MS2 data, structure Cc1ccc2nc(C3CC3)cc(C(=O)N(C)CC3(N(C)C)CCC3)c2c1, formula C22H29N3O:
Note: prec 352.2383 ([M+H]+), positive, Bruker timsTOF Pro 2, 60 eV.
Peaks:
mz_values = [167.0740, 182.0973, 181.0896, 180.0818, 142.0670, 115.0552, 166.0658, 84.0811]
intensity_values = [100.0, 70.6, 34.3, 12.1, 6.8, 6.6, 6.2, 4.2]
label = ["C12H9N+", "C13H12N+", "C13H11N+", "C13H10N+", "C10H8N+", "", "C12H8N+", "C5H10N+"]
